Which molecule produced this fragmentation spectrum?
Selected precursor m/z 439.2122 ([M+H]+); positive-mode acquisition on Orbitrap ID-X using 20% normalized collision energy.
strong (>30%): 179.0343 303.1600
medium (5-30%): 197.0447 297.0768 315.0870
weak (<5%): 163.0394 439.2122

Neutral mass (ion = [M+H]+): 439.2122 - 1.0073 = 438.2049 Da.
73 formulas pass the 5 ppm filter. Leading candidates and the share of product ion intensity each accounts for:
C19H30N6O4S 0.0 ppm, 96%
C17H32F2N6OS2 +0.5 ppm, 96%
C26H30O6 +1.6 ppm, 100%
C24H32F2O3S +2.1 ppm, 100%
Tie-break: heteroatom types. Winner C26H30O6 (+1.6 ppm, RDBE 12); runner-up C24H32F2O3S needs more element kinds.
Major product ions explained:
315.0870 C17H15O6+, loss of C9H16
303.1600 C18H23O4+, loss of C8H8O2
297.0768 C17H13O5+, loss of C9H18O
179.0343 C9H7O4+, loss of C17H24O2
Likely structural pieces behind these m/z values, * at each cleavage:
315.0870 *Cc1c(O)cc(OC)c2c1OC(c1ccc(O)cc1O)CC2=O
303.1600 *Oc1c(CC(CC=C(C)C)C(=C)C)c(O)cc(OC)c1C(*)=O
179.0343 *OC(CC(*)=O)c1ccc(O)cc1O
Identified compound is Kurarinone; C26H30O6; C(c1c(O)cc(OC)c2c1OC(c1ccc(O)cc1O)CC2=O)C(CC=C(C)C)C(=C)C
